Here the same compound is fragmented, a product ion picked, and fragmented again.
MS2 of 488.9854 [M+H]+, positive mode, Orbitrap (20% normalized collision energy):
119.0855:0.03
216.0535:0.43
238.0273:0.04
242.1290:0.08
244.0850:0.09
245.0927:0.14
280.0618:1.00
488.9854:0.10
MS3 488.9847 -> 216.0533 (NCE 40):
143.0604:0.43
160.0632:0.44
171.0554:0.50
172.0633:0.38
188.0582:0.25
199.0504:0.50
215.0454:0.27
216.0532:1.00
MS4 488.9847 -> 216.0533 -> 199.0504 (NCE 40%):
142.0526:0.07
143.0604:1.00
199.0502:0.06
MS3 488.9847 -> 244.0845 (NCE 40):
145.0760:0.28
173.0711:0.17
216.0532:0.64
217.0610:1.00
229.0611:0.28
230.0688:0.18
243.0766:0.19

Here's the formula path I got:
C19H16Cl3N2O5S+ -(C8H8Cl3O2S)-> C11H8N2O3+ -(HO)-> C11H7N2O2+
C19H16Cl3N2O5S+ -(C6H4Cl3O2S)-> C13H12N2O3+
- Formula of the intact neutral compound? C19H15Cl3N2O5S
- Structure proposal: O=C(O)c1cc2c(Cl)c(N3CCN(S(=O)(=O)c4c(Cl)cccc4Cl)CC3)ccc2o1
- Can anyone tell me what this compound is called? Vonafexor
